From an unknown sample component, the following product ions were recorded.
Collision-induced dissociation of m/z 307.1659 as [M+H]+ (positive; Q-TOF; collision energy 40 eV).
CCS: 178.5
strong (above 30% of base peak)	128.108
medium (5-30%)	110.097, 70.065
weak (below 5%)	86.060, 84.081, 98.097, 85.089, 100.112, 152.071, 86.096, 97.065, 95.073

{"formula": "C16H22N2O4", "groups": "amide, tertiary amine, benzene ring, morpholine", "smiles": "CC1CN(CC(=O)Nc2ccc3c(c2)OCCO3)CC(C)O1"}
